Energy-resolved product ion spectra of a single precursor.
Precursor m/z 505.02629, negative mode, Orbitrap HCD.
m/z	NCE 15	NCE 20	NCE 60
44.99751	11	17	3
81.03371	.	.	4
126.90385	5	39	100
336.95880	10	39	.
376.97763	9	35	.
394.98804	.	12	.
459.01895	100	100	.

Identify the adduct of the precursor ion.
[M+HCOO]-
Fragment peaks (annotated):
459.01895 C20H16IN2O3-; 376.97763 C15H10IN2O2-
State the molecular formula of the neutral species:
C20H17IN2O3
2D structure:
COc1ccc(N2C(=O)c3cc(I)ccc3NC2c2ccc(C)o2)cc1
